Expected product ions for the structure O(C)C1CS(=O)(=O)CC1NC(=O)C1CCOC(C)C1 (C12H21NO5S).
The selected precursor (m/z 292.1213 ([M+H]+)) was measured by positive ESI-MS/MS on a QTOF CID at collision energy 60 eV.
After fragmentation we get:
below 5%: 134.029 / 109.047 / 110.076 / 83.048 / 69.072 / 70.064 / 167.058 / 190.999 / 84.057 / 110.059
5-30%: 77.039 / 69.033 / 69.058 / 71.050
above 30% of base peak: 79.055 / 81.070
Collision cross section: 163.0
